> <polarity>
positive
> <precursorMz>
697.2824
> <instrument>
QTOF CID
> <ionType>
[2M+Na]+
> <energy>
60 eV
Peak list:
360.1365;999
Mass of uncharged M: 337.1460. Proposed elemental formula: C16H23N3O3S.
